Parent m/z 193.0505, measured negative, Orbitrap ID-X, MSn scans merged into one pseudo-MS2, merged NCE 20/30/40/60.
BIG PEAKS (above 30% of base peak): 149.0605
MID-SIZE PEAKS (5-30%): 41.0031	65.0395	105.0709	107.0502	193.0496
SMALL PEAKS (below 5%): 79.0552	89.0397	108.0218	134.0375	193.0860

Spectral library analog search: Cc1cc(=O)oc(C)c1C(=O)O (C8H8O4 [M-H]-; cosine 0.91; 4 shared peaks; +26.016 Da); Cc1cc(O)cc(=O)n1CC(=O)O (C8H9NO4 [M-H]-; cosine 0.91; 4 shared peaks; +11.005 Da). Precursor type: [M-H]-. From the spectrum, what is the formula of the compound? C10H10O4. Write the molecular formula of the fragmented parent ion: C10H9O4-. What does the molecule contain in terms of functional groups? carboxylic acid, phenol, benzene ring. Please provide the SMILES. O=C(O)CC1COc2cc(O)ccc21.
